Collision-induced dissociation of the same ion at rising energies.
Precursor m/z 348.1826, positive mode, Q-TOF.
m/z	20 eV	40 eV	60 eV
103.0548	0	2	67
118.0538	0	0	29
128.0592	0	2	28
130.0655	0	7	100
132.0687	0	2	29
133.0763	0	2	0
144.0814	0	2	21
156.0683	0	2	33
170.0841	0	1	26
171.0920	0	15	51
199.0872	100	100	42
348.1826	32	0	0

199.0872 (C12H11N2O+) rules the low-energy spectrum, and 130.0655 (C9H8N+) rules the high-energy one.
{"adduct": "[M+H]+", "fragments": "199.0872 C12H11N2O+, 171.0920 C11H11N2+, 170.0841 C11H10N2+, 156.0683 C10H8N2+, 144.0814 C10H10N+, 132.0687 C8H8N2+, 130.0655 C9H8N+, 118.0538 C7H6N2+", "formula": "C20H21N5O", "smiles": "Cc1cc(C)n(-c2ccc(C(=O)N3CCC(c4ncccn4)C3)cc2)n1"}
